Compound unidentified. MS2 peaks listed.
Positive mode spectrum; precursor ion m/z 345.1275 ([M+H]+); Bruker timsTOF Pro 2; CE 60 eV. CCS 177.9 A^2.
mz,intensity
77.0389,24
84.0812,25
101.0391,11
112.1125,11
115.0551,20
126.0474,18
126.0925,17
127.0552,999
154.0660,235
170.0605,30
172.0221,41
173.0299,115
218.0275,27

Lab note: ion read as [M+H]+, so M = 345.1275 - 1.0073 = 344.1202 Da.
Taking C18H20N2O3S from the 81 candidates at 10 ppm (+2.2 ppm error, RDBE 10).
Interpretation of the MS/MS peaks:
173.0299 C10H7NS+, loss of C8H14NO3
172.0221 C10H6NS+, loss of C8H15NO3
154.0660 C11H8N+, loss of C7H13NO3S
127.0552 C10H7+, loss of C8H14N2O3S
Cleavage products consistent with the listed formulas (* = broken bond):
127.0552 *c1cccc2cccc(*)c12
Confirmed: CC1CCCN(C(=O)CN2c3cccc4cccc(c34)S2(=O)=O)C1 (C18H20N2O3S).
